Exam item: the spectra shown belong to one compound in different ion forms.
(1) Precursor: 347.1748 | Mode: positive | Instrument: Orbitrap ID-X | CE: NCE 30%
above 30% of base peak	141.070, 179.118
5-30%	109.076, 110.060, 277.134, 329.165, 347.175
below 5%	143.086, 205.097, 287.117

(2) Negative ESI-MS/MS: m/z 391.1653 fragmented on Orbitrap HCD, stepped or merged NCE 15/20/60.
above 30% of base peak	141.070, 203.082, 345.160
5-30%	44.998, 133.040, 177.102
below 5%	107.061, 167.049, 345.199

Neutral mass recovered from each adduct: 346.1675 from 347.1748 as [M+H]+; 346.1671 from 391.1653 as [M+HCOO]-.
formula	C22H22N2O2
fragments	from the [M+H]+ precursor, 329.165 C22H21N2O+, 277.134 C18H17N2O+, 179.118 C10H15N2O+, 141.070 C11H9+, 109.076 C6H9N2+
smiles	CC(C)C(=O)Nc1cccc(NC(=O)Cc2cccc3ccccc23)c1
name	2-methyl-N-{3-[(1-naphthylacetyl)amino]phenyl}propanamide
